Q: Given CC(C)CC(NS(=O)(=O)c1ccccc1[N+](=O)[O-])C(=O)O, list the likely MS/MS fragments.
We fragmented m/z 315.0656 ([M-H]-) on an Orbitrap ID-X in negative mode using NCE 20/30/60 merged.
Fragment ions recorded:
low (≤ 5 %): 64.970 [HO2S-]	48.975 [HOS-] | mid (5–30 %): 108.021	156.995 [C6H5O3S-]	315.064 [C12H15N2O6S-]	92.026 [C6H4O-]	93.034 [C6H5O-]	132.048 [C5H10NOS-]	77.965 [NO2S-]	128.071 [C6H10NO2-]	107.037 [C6H5NO-]	268.063 [C12H14NO4S-]	155.988 [C6H4O3S-] | high (> 30 %): 240.068 [C11H14NO3S-]	45.993 [NO2-]	200.996 [C6H5N2O4S-]	138.019	137.035	122.024 [C6H4NO2-]	185.985 [C6H4NO4S-]
